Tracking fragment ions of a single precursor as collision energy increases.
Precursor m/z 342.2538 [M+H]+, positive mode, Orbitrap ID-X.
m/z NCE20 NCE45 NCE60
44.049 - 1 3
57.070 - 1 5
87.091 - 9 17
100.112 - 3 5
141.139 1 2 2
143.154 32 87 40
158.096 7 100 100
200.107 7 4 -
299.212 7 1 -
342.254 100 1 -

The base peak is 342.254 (C21H32N3O+) when the collision energy is low and 158.096 (C11H12N+) when it is high.
fragments: 158.096 C11H12N+; 143.154 C8H19N2+; 87.091 C4H11N2+
formula: C21H31N3O
smiles: C(C)n1ccc2ccc(CCC(=O)N3CCN(CC(C)C)CC3)cc21
name: 3-(1-ETHYL-1H-INDOL-6-YL)-1-[4-(2-METHYLPROPYL)PIPERAZIN-1-YL]PROPAN-1-ONE
